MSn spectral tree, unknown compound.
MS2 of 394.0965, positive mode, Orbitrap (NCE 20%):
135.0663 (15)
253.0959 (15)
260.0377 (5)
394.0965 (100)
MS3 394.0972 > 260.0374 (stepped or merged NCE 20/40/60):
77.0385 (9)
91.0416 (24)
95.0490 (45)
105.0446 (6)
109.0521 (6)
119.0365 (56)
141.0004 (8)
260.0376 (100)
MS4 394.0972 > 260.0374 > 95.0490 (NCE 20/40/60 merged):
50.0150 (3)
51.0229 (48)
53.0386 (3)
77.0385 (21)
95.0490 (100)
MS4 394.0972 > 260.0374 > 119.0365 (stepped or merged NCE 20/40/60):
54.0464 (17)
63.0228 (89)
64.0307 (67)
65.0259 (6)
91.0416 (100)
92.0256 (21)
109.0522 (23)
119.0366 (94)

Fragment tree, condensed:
C19H16N5O3S+ -(C6H6N4)-> C13H10NO3S+ -(C6H5O2S)-> C7H5NO+
{"adduct": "[M+H]+", "formula": "C19H15N5O3S", "smiles": "c1ccc(S(=O)(=O)Nc2ccc(C(=O)Nc3nc4ccncc4[nH]3)cc2)cc1"}
